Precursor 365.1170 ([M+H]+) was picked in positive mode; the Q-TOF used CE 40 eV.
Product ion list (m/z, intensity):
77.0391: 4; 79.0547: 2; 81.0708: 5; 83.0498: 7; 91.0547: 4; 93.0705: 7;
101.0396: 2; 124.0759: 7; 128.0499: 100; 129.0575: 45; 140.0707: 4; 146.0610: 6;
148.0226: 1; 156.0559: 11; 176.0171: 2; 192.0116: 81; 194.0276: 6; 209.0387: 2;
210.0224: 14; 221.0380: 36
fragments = 221.0380 C10H9N2O2S+, 194.0276 C9H8NO2S+, 192.0116 C9H6NO2S+, 129.0575 C9H7N+, 128.0499 C9H6N+, 124.0759 C7H10NO+, 93.0705 C7H9+, 83.0498 C5H7O+
formula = C17H20N2O5S
smiles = O=C(O)C(CNS(=O)(=O)c1ccc2ncccc2c1)CC1CCOC1
